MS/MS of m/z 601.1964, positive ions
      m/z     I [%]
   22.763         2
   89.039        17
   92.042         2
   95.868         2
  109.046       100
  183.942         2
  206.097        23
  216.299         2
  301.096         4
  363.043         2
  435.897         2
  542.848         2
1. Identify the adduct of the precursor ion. [2M+H]+
2. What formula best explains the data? C13H17FN2O3S
3. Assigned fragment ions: 89.039 C7H5+
4. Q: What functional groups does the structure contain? lactam; sulfonamide; benzene ring; aryl fluoride
5. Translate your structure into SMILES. CN1CC(NS(=O)(=O)Cc2cccc(F)c2)CCC1=O
6. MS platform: Bruker timsTOF Pro 2
7. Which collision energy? 60 eV
8. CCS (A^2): 219.8
